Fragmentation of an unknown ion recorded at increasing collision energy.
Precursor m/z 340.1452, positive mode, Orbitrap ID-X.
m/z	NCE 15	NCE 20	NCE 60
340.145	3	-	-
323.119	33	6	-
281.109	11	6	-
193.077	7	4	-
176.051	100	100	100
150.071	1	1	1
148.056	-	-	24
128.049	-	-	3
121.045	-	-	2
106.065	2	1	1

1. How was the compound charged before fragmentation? [M+H]+
2. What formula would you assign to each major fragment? 323.119 C19H16FN2O2+, 281.109 C17H14FN2O+, 176.051 C10H7FNO+, 148.056 C9H7FN+
3. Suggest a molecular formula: C19H18FN3O2
4. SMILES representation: Cn1cc(C(=O)NC(CC(N)=O)c2ccccc2)c2cc(F)ccc21
